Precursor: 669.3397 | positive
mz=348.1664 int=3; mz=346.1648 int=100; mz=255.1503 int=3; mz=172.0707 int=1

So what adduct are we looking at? [2M+Na]+
What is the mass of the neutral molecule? 323.1746
Empirical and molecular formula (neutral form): C18H21N5O
SMILES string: CCn1cc(C(=O)N2CCCC2Cn2cncn2)c2ccccc21
Which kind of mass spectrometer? Bruker timsTOF Pro 2
Energy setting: 60 eV
CCS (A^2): 252.6
